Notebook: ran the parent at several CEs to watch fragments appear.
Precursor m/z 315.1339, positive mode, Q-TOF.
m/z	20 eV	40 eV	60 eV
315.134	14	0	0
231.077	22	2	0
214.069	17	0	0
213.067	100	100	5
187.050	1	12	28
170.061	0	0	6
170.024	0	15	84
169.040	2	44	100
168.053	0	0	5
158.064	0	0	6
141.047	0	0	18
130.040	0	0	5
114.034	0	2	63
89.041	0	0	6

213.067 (C12H9N2O2+) dominates at low energy and 169.040 (C10H5N2O+) at high energy.
Which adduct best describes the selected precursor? [M+H]+. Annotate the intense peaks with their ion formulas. 231.077 C12H11N2O3+; 213.067 C12H9N2O2+; 187.050 C10H7N2O2+; 170.024 C10H4NO2+; 169.040 C10H5N2O+; 141.047 C9H5N2+. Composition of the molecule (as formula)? C17H18N2O4. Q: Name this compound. 5-{2-[(oxolan-2-yl)methoxy]ethyl}-8-oxa-3,5-diazatricyclo[7.4.0.0,2,7]trideca-1(9),2(7),3,10,12-pentaen-6-one. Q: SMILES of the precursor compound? O=c1c2oc3ccccc3c2ncn1CCOCC1CCCO1.
